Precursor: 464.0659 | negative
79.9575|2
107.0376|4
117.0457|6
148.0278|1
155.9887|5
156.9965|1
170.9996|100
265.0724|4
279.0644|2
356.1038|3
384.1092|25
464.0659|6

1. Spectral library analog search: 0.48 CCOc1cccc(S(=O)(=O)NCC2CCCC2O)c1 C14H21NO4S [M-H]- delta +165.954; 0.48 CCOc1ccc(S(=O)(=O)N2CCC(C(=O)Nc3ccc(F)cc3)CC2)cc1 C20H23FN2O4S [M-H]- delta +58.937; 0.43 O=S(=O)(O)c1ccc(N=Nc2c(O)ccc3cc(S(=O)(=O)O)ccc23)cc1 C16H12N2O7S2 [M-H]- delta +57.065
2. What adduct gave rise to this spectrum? [M-H]-
3. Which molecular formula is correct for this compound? C21H15N5O6S
4. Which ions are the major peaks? 384.1092 C21H14N5O3-; 155.9887 C6H4O3S-; 107.0376 C6H5NO-
5. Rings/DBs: 17
6. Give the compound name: PHPS1
7. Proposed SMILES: O=c1c(N=Nc2ccc(S(=O)(=O)O)cc2)c(-c2ccc([N+](=O)[O-])cc2)[nH]n1-c1ccccc1
8. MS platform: Orbitrap ID-X
9. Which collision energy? NCE 45
